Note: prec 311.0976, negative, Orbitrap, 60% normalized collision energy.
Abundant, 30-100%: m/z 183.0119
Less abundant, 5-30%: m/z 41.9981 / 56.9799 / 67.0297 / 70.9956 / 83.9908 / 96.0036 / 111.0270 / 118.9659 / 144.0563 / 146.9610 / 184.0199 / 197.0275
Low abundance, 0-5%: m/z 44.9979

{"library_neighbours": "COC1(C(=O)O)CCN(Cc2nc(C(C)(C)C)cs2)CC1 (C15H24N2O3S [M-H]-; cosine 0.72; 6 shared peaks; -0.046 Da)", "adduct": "[M-H]-", "neutral_mass": "312.1045", "formula": "C16H16N4OS", "smiles": "O=C(NCc1ccc(-n2ccnc2)nc1)c1cc(C)c(C)s1"}
